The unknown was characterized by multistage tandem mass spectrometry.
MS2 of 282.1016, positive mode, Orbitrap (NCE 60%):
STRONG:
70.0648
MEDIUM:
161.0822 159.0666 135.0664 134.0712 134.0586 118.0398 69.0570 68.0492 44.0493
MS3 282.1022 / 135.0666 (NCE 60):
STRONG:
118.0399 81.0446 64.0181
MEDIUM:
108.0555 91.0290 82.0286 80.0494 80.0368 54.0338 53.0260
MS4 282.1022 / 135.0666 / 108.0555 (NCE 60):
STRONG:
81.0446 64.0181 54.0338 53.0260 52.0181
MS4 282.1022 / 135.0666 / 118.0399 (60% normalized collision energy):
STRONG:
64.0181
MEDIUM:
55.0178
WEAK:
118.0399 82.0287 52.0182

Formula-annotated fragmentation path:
C11H16N5O2S+, minus C5H9NO2S gives C6H7N4+, minus CHN gives C5H6N3+
C11H16N5O2S+, minus C5H9NO2S gives C6H7N4+, minus H3N gives C6H4N3+
Adduct: [M+H]+
Formula: C11H15N5O2S
Smiles: CS(=O)(=O)NC1CC(Nc2ncnc3[nH]ccc23)C1
